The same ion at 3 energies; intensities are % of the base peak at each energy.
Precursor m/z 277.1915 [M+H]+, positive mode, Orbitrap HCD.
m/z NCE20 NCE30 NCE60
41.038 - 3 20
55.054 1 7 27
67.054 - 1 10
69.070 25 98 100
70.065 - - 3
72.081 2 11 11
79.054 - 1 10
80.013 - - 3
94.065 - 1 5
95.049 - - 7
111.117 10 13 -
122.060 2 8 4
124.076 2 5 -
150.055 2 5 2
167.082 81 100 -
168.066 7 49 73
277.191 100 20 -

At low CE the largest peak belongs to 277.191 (C16H25N2O2+); by high CE, 69.070 (C5H9+) is largest.
Question: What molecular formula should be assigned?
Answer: C16H24N2O2
Question: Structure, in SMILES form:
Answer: O=C(NCC1CCCCC1C)c1noc2c1CCCC2
